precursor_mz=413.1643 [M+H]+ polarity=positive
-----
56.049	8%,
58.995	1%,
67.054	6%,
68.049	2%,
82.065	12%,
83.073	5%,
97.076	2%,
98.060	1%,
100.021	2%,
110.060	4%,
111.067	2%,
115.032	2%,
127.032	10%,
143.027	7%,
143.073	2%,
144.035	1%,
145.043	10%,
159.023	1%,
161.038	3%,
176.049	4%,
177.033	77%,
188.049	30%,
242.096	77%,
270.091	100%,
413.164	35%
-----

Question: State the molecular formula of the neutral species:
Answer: C21H24N4O3S
Question: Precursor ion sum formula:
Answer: C21H25N4O3S+
Question: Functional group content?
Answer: amide, sulfonamide, benzene ring, piperidine, imidazole
Question: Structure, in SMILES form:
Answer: CCn1cnc(S(=O)(=O)N2CCC(C(=O)Nc3cccc4ccccc34)CC2)c1
Question: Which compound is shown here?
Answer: 1-[(1-ETHYL-1H-IMIDAZOL-4-YL)SULFONYL]-N-(NAPHTHALEN-1-YL)PIPERIDINE-4-CARBOXAMIDE
Question: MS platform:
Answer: Orbitrap ID-X
Question: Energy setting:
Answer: merged NCE 20/30/60
